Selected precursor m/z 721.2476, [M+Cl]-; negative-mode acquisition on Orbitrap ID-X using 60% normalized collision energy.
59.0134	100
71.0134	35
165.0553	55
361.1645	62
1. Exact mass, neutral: 686.2786
2. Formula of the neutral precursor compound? C32H46O16
3. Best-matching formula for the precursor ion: C32H46ClO16-
4. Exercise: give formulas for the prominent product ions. 71.0134 C3H3O2-, 59.0134 C2H3O2-
5. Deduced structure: C1(O)C(CO)OC(OCC(Cc2ccc(O)c(OC)c2)C(COC2OC(CO)C(O)C(O)C2O)Cc2ccc(O)c(OC)c2)C(O)C1O
6. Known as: Secoisolariciresinol diglucoside
7. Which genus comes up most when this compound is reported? Linum
